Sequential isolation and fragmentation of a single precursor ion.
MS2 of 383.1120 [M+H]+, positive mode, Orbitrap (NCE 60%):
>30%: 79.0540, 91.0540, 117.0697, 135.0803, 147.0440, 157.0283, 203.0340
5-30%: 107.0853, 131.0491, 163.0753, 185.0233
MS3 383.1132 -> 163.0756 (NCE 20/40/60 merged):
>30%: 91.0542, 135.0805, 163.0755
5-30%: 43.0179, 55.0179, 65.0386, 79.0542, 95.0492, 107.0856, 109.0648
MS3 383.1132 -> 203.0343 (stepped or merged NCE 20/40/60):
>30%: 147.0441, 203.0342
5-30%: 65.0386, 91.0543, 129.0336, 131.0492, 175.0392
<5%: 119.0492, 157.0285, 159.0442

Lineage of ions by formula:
C21H19O7+ -(C11H8O5)-> C10H11O2+
C21H19O7+ -(C10H12O3)-> C11H7O4+
1. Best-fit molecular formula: C21H18O7
2. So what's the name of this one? 2',3'-Epoxyindicolactone
3. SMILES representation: CC1=CC(CC2(C)OC2COc2c3occc3cc3ccc(=O)oc23)OC1=O
